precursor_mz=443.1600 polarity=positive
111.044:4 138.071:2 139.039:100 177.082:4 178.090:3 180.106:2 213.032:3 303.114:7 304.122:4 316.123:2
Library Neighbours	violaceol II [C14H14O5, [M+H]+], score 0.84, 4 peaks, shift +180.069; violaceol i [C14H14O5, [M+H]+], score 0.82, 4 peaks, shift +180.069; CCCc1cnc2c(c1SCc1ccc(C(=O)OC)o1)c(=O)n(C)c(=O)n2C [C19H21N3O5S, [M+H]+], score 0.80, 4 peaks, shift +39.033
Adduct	[M+H]+
Candidate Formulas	C20H28Cl2N4O3 (-2.5 ppm), C23H23FN2O6 (-2.9 ppm), C17H31ClN2O7S (-3.0 ppm); 122 CHNOPSFCl formulas within 5 ppm
Formula	C23H23FN2O6
Rdbe	13
Smiles	COC(=O)c1ccc(COc2coc(CN3CCN(c4ccccc4F)CC3)cc2=O)o1
Instrument	Orbitrap ID-X
Collision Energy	NCE 30%
